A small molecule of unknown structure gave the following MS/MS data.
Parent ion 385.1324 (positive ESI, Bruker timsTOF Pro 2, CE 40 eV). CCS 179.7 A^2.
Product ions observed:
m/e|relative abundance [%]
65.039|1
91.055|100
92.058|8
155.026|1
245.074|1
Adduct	[M+H]+
Fragments	91.055 C7H7+
Formula	C21H21ClN2O3
Rdbe	12
Groups	imide, methoxy, tertiary amine, benzene ring, pyrrolidine, aryl chloride
Smiles	COc1cccc(CN2C(=O)C3CN(Cc4ccccc4)CC3C2=O)c1Cl
